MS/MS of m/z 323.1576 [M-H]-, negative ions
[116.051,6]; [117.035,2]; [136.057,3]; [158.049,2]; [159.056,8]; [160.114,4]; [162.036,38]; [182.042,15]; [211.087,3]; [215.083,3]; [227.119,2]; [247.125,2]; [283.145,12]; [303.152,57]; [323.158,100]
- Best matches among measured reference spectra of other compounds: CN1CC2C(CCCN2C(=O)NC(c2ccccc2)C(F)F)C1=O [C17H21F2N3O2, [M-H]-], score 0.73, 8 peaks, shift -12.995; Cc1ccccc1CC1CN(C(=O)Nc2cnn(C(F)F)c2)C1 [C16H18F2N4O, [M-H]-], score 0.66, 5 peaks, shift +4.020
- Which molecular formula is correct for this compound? C17H22F2N2O2
- Give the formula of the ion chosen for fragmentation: C17H21F2N2O2-
- Major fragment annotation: 303.152 C17H20FN2O2-, 283.145 C17H19N2O2-, 182.042 C9H6F2NO-, 162.036 C9H5FNO-, 159.056 C9H7N2O-
- Substructures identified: alcohol; urea; benzene ring; piperidine
- Canonical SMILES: O=C(NC(c1ccccc1)C(F)F)N1CCC(O)CC12CCC2
- What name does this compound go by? N-(2,2-difluoro-1-phenylethyl)-8-hydroxy-5-azaspiro[3.5]nonane-5-carboxamide
- MS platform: Bruker timsTOF Pro 2
- Energy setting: 20/40/60 eV combined
- Collision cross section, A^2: 174.3
